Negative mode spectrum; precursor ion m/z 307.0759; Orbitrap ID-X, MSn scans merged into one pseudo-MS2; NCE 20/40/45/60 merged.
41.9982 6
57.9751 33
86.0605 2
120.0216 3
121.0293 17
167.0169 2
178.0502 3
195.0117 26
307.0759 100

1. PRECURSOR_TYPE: [M-H]-
2. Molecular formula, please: C14H16N2O4S
3. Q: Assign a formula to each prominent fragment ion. 121.0293 C7H5O2-, 57.9751 CNS-, 41.9982 CNO-
4. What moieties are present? ester; amide; methoxy; benzene ring; morpholine
5. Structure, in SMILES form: COC(=O)c1cccc(C(=O)NC(=S)N2CCOCC2)c1
